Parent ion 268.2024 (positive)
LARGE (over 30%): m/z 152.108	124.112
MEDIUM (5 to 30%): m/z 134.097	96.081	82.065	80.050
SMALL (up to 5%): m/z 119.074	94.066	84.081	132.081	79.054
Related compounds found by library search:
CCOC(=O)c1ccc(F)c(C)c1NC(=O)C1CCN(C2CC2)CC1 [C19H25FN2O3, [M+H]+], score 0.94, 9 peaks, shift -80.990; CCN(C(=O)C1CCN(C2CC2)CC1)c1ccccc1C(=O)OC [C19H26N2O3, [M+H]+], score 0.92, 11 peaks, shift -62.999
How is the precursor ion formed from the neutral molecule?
[M+H]+
Neutral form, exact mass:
267.1947
Best-fit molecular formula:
C14H25N3O2
Telltale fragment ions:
84.081 = tetrahydropyridinium (piperidine type)
Which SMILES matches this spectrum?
N1(C2CC2)CCC(C(=O)NC(C(N)=O)C(C)C)CC1
Which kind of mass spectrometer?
Bruker timsTOF Pro 2
Which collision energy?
40 eV
Collision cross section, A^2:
164.7
